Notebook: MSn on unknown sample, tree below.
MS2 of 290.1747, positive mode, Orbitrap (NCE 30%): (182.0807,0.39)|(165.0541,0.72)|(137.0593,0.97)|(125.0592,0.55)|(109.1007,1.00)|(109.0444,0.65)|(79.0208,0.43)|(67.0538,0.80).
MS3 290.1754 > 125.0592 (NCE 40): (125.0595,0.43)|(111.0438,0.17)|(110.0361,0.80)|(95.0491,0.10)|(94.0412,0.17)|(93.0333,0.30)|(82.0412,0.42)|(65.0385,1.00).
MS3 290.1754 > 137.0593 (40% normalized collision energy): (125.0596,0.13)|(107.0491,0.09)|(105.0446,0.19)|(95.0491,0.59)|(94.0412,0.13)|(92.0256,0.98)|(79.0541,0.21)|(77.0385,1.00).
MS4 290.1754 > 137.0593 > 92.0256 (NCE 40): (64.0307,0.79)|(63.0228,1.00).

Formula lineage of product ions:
C17H24NO3+ -(C10H15NO)-> C7H9O2+
C17H24NO3+ -(C9H15NO)-> C8H9O2+ -(C2H5O)-> C6H4O+
1. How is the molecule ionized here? [M+H-H2O]+
2. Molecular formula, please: C17H25NO4
3. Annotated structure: C1CCCC(C(O)CNC(=O)COc2cccc(OC)c2)C1
